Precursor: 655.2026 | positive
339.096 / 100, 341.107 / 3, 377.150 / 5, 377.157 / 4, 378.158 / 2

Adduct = [2M+Na]+
Formula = C16H16N2O5
Precursor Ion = C32H32N4NaO10+
Fragments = 339.096 C16H16N2NaO5+
Instrument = Bruker timsTOF Pro 2
Collision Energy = 40 eV
Ccs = 248.5
